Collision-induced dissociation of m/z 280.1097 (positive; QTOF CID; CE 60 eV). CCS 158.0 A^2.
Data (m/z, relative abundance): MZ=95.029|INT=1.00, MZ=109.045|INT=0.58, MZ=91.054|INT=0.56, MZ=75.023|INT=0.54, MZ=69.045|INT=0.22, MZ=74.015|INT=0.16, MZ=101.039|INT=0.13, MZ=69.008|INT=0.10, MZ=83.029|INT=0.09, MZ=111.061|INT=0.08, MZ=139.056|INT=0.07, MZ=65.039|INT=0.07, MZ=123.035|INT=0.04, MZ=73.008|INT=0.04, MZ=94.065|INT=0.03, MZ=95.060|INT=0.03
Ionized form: [M+H]+. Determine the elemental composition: C13H14FN3O3. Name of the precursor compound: N-(4-ethyl-1,2,5-oxadiazol-3-yl)-2-(2-fluorophenoxy)propanamide. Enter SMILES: CCc1nonc1NC(=O)C(C)Oc1ccccc1F.
